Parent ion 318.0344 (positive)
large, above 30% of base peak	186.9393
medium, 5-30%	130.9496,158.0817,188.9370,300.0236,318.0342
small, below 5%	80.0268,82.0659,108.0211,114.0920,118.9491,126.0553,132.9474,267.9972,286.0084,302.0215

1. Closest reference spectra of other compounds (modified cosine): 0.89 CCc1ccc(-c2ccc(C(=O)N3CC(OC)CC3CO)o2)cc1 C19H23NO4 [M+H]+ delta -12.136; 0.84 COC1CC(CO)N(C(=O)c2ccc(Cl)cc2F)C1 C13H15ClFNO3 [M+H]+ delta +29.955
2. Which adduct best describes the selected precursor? [M+H]+
3. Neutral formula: C12H16BrNO4
4. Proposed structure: COC1CC(CO)N(C(=O)c2oc(Br)cc2C)C1
5. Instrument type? Bruker timsTOF Pro 2
6. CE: 20/40/60 eV combined
7. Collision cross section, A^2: 161.6
